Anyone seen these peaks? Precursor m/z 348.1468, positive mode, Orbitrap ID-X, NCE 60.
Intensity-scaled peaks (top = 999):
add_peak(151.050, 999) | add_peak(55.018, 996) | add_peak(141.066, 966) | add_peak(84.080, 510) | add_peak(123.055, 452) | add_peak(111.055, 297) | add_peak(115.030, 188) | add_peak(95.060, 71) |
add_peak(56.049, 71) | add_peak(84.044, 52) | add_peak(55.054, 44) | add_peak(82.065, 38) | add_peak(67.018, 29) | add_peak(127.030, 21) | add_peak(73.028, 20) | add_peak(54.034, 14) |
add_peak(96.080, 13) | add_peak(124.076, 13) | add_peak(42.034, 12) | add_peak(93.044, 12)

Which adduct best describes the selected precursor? [M+H]+
Suggest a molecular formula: C16H18FN5O3
Deduced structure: Cc1cc(=O)n(CC(=O)N2CCC(Oc3ncc(F)cn3)CC2)cn1
